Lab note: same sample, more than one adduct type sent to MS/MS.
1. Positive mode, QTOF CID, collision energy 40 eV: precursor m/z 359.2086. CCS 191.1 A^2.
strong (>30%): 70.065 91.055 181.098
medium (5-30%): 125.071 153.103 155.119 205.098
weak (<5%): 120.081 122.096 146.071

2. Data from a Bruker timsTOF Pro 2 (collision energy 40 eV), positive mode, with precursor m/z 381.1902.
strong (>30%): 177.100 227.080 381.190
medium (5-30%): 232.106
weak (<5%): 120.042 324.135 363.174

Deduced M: 358.2013 from 359.2086 as [M+H]+; 358.2010 from 381.1902 as [M+Na]+.
Formula: C19H26N4O3
Fragments: from the [M+Na]+ precursor, 232.106 C10H15N3NaO2+; 227.080 C11H12N2NaO2+; 177.100 C8H14N2NaO+
Smiles: CN(Cc1ccccc1)C(=O)CNC(=O)N1CCCC1C(=O)NC1CC1
Name: N1-{[benzyl(methyl)carbamoyl]methyl}-N2-cyclopropylpyrrolidine-1,2-dicarboxamide
